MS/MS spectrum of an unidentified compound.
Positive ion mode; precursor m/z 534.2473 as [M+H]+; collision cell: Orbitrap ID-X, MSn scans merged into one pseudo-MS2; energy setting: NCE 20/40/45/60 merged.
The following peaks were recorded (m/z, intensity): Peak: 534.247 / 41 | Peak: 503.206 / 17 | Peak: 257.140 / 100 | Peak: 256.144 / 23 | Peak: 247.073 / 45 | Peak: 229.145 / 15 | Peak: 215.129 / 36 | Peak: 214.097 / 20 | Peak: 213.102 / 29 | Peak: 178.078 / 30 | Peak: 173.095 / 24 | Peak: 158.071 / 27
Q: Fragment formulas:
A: 503.206 C29H26F3N4O+, 257.140 C14H17N4O+, 229.145 C13H17N4+, 215.129 C12H15N4+, 213.102 C13H13N2O+
Q: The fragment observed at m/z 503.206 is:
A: C29H26F3N4O+
Q: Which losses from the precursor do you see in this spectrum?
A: CH5N (methylamine) to 503.206
Q: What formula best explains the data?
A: C30H30F3N5O
Q: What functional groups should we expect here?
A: amide, secondary amine, aniline nitrogen, benzene ring, piperazine, pyrazole, trifluoromethyl
Q: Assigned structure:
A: FC(F)(F)c1ccc(-c2ccc(-c3cc(CCC(=O)NC)n(-c4ccc(N5CCNCC5)cc4)n3)cc2)cc1
Q: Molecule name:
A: ILK-IN-2
